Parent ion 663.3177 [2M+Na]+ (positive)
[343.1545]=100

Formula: C19H20N4O
Instrument: Bruker timsTOF Pro 2
Collision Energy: 60 eV
Ccs: 261.7
